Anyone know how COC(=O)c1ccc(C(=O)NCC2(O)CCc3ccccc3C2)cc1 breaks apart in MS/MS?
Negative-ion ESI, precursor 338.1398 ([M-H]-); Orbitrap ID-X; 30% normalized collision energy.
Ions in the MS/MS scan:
121.0290[7] "C7H5O2-"|156.0815[5] "C11H10N-"|178.0504[9] "C9H8NO3-"|184.0766[10] "C12H10NO-"|
232.0606[4] "C12H10NO4-"|320.1291[100] "C20H18NO3-"|338.1394[9] "C20H20NO4-"
